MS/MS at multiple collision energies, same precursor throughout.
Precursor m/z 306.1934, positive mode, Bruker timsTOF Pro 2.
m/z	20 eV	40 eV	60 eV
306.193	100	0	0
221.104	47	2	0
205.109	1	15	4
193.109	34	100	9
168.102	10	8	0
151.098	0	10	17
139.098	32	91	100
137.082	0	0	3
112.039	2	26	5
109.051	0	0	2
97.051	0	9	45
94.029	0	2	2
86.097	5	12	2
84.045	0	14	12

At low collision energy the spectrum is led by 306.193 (C15H24N5O2+); at high energy, 139.098 (C6H11N4+) takes over.
{"adduct": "[M+H]+", "fragments": "221.104 C10H13N4O2+; 205.109 C10H13N4O+; 193.109 C9H13N4O+; 151.098 C7H11N4+; 139.098 C6H11N4+; 112.039 C5H6NO2+; 97.051 C3H5N4+; 86.097 C5H12N+", "formula": "C15H23N5O2", "smiles": "CC(C)CN1CC(C(=O)N2CC(C)Cn3ncnc32)CC1=O"}
